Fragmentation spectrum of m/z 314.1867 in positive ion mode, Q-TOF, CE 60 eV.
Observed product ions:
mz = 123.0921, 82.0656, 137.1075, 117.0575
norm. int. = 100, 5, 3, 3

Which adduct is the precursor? [M+H]+
Molecular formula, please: C18H23N3O2
Structure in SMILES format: Cc1nn(C)c(C)c1CCC(=O)N1CC(CO)c2ccccc21
